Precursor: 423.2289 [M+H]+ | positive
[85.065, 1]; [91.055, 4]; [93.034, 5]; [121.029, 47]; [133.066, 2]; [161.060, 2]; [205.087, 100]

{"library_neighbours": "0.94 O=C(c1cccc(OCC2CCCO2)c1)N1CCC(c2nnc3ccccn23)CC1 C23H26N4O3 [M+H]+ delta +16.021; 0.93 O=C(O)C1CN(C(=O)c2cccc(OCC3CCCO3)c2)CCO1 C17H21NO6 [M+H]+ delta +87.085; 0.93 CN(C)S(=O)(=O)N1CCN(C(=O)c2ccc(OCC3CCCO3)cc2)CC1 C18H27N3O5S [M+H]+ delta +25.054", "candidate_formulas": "C12H29F3N8O5 (+0.8 ppm), C28H29F3 (-1.2 ppm), C25H30N2O4 (+2.5 ppm), C22H34N2O4S (-5.5 ppm); 101 CHNOPSFCl formulas within 10 ppm", "formula": "C25H30N2O4", "name": "N-benzyl-1-{3-[(oxolan-2-yl)methoxy]benzoyl}piperidine-4-carboxamide", "smiles": "O=C(NCc1ccccc1)C1CCN(C(=O)c2cccc(OCC3CCCO3)c2)CC1", "instrument": "Bruker timsTOF Pro 2", "collision_energy": "40 eV", "ccs": "208.3"}
